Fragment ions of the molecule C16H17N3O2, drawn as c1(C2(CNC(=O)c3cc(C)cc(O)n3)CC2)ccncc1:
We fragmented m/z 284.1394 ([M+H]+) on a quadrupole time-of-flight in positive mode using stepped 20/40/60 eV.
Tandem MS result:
STRONG (above 30% of base peak): m/z 108.045	117.058	130.066	132.081	284.140
MEDIUM (5-30%): m/z 104.050	136.040	153.066
CCS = 171.3
